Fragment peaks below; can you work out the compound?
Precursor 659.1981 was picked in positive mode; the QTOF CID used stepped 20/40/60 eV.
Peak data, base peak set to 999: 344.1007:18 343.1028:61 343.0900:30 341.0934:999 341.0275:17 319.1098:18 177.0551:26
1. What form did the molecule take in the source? [2M+Na]+
2. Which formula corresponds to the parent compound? C16H18N2O3S
3. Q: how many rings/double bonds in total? 9
4. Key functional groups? lactam, benzene ring, thiazole
5. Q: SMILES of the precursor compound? CC(C)(C)c1nc(COc2cccc3c2NC(=O)CO3)cs1
